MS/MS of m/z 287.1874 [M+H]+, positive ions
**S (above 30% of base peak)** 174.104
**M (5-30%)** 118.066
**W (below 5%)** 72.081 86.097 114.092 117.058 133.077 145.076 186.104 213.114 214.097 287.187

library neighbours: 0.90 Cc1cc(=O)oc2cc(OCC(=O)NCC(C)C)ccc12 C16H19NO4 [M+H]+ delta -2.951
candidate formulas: C16H22N4O (+2.7 ppm), C10H24F2N4O3 (-5.3 ppm), C15H26O5 (+7.3 ppm), C9H19FN10 (+8.1 ppm); 11 CHNOPSFCl formulas within 10 ppm
formula: C16H22N4O
fragments: 174.104 C10H12N3+; 86.097 C5H12N+
smiles: Cc1cccc(-c2nc(C)nn2CC(=O)NCC(C)C)c1
instrument: Bruker timsTOF Pro 2
collision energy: 40 eV
ccs: 176.2
